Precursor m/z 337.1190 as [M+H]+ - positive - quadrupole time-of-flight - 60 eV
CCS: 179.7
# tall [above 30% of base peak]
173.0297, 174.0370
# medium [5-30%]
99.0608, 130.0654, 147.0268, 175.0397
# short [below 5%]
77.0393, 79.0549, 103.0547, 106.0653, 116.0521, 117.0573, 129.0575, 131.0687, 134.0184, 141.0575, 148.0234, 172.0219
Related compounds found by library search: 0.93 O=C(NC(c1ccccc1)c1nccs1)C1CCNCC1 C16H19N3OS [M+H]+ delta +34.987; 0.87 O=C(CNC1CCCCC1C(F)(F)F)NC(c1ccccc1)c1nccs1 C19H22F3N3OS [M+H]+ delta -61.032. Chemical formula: C17H18F2N2OS. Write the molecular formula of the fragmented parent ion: C17H19F2N2OS+. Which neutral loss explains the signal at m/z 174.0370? C7H11F2NO. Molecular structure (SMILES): O=C(NC(c1ccccc1)c1nccs1)C1CCC(F)(F)CC1.
